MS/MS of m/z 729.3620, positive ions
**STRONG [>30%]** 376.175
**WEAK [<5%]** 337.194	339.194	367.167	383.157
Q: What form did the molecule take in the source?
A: [2M+Na]+
Q: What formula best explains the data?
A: C19H23N5O2
Q: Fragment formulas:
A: 376.175 C19H23N5NaO2+
Q: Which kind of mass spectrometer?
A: Bruker timsTOF Pro 2
Q: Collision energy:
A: 40 eV
Q: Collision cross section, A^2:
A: 260.3
